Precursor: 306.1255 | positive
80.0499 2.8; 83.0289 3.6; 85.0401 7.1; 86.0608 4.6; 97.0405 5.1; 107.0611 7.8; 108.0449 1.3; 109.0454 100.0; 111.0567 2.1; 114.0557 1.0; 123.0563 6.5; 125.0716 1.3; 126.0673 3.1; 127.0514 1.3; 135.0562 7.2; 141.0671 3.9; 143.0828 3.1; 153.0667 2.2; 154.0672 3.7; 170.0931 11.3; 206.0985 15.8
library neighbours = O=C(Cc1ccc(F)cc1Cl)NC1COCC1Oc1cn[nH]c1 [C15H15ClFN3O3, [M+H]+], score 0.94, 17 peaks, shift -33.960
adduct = [M+H]+
candidate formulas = C15H16FN3O3 (+2.1 ppm), C11H20F4NO2P (+4.7 ppm), C7H21ClFN7OS (-6.1 ppm); 41 CHNOPSFCl formulas within 10 ppm
formula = C15H16FN3O3
groups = amide; benzene ring; pyrazole; aryl fluoride
smiles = O=C(Cc1ccccc1F)NC1COCC1Oc1cn[nH]c1
instrument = Bruker timsTOF Pro 2
collision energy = 40 eV
ccs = 164.6
